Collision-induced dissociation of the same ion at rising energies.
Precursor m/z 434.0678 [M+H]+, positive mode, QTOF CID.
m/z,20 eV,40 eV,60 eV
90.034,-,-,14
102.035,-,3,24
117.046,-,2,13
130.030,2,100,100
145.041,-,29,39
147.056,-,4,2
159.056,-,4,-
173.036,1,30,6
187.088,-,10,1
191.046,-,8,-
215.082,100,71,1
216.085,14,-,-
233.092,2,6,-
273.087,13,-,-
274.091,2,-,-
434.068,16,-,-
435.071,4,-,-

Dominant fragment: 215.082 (C12H11N2O2+) at low energy, 130.030 (C8H4NO+) at high energy.
fragments: 273.087 C14H13N2O4+, 215.082 C12H11N2O2+, 130.030 C8H4NO+, 117.046 C7H5N2+, 90.034 C6H4N+
formula: C20H17Cl2N3O4
smiles: CCCn1nc(C(=O)OCC(=O)Nc2c(Cl)cccc2Cl)c2ccccc2c1=O
